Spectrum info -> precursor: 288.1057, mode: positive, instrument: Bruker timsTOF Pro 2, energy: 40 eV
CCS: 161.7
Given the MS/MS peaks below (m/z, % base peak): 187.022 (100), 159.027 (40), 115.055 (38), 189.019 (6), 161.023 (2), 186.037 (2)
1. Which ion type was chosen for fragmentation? [M+H]+
2. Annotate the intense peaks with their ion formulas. 187.022 C11H7OS+, 159.027 C10H7S+
3. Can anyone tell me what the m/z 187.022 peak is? C11H7OS+
4. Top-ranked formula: C16H17NO2S
5. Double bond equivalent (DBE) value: 9
6. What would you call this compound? N-[(3R)-oxan-3-yl]-4-phenylthiophene-3-carboxamide
7. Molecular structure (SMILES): O=C(NC1CCCOC1)c1cscc1-c1ccccc1
